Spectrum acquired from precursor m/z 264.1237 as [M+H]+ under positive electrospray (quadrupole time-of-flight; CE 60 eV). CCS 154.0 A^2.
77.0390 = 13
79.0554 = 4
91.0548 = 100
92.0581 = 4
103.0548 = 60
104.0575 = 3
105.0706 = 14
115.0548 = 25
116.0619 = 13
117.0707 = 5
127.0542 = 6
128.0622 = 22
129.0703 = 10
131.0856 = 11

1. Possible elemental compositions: C7H14F5N5 (-1.9 ppm), C14H17NO4 (+2.5 ppm), C9H17F4NO3 (+7.5 ppm); 15 CHNOPSFCl formulas within 10 ppm
2. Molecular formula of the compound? C14H17NO4
3. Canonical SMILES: O=C(O)CNC(=O)C1(c2ccccc2)CCOCC1
